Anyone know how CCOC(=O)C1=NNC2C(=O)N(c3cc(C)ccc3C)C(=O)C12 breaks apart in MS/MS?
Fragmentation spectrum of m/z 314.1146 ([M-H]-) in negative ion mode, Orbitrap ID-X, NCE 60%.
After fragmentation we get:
41.014 27 CHN2-
85.004 94 C2HN2O2-
113.036 100 C4H5N2O2-
212.072 26 C13H10NO2-
